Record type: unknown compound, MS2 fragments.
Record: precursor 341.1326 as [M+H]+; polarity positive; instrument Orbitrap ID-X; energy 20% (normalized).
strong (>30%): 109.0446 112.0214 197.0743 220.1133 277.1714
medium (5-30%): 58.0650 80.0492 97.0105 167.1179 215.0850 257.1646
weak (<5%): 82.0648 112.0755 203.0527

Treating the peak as [M+H]+ leaves a neutral of 341.1326 - 1.0073 = 340.1253 Da.
32 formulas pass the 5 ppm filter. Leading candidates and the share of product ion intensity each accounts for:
C16H21FN2O3S -1.1 ppm, 100%
C11H22ClFN6OS +1.4 ppm, 87%
C9H18F2N8O2S +3.5 ppm, 87%
C13H22F2N2O4S -4.4 ppm, 91%
Scoring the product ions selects C16H21FN2O3S (mass error -1.1 ppm, RDBE 7).
Fragment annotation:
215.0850 C9H15N2O2S+, loss of C7H7FO
197.0743 C9H13N2OS+, loss of C7H9FO2
167.1179 C9H15N2O+, loss of C7H7FO2S
112.0214 C5H6NS+, loss of C11H16FNO3
109.0446 C7H6F+, loss of C9H16N2O3S; fluorobenzyl
Fragment-to-structure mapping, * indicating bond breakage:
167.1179 *N1CCC(C(=O)NC2CC2)CC1
109.0446 *Cc1ccc(F)cc1
Answer: C16H21FN2O3S, O=C(NC1CC1)C1CCN(S(=O)(=O)Cc2ccc(F)cc2)CC1
